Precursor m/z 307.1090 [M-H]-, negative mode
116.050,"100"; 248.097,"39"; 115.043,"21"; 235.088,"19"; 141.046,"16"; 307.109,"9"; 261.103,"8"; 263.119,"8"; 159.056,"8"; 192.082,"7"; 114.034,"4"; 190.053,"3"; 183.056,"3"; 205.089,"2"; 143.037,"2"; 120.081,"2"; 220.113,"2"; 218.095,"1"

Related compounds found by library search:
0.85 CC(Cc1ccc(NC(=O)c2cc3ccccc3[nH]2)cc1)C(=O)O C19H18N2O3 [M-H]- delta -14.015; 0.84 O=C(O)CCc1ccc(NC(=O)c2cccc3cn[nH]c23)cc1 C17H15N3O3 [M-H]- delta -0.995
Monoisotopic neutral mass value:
308.1161
Give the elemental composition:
C18H16N2O3
Major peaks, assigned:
248.097 C16H12N2O-; 235.088 C15H11N2O-; 141.046 C9H5N2-; 116.050 C8H6N-; 115.043 C8H5N-
Compute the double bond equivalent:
12
Proposed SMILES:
O=C(O)CCc1ccc(NC(=O)c2cccc3cc[nH]c23)cc1
Instrument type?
Bruker timsTOF Pro 2
Which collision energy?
40 eV
Collision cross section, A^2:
177.9
